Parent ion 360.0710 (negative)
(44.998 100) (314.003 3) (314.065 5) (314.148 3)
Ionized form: [M+HCOO]-. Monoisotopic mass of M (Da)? 315.0729. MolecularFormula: C17H14FNO2S. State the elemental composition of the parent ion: C18H15FNO4S-. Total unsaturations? 11. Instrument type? Orbitrap ID-X. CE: 15% (normalized).
